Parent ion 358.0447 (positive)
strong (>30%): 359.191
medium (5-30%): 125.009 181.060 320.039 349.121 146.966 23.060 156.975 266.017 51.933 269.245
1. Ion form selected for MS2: [M+H]+
2. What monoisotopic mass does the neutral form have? 357.0376
3. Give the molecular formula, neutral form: C15H17BrFNO3
4. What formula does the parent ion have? C15H18BrFNO3+
5. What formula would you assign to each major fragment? 266.017 C12H13BrNO+
6. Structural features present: carboxylic acid, amide, benzene ring, piperidine, aryl fluoride, aryl bromide
7. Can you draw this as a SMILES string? C(=O)(O)CCC1CCCN(C(=O)c2cc(Br)ccc2F)C1
8. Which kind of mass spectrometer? Bruker timsTOF Pro 2
9. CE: 40 eV
10. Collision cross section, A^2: 190.1
